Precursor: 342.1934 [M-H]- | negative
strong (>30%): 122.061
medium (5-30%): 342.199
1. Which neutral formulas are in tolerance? C18H25N5O2 (-0.4 ppm), C10H27ClFN9O (-1.3 ppm), C10H29N7O4S (+1.5 ppm), C13H25F4N5O (+3.4 ppm), C11H30FN7S2 (+5.4 ppm); 27 CHNOPSFCl formulas within 10 ppm
2. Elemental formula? C18H25N5O2
3. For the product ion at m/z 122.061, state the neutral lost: C11H16N4O
4. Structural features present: methoxy, tertiary amine, pyrrolidine
5. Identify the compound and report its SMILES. COC1CC(c2nc(C3CC3)n[nH]2)N(Cc2noc3c2CCCC3)C1
6. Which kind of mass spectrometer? Bruker timsTOF Pro 2
7. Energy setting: stepped 20/40/60 eV
8. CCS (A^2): 196.7
